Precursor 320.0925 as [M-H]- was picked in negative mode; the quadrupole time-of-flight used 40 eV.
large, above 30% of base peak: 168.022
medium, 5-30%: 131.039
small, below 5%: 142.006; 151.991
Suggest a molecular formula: C14H16ClN5O2
Structure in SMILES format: CC(C)c1nnnn1CC(=O)N1CCOc2c(Cl)cccc21
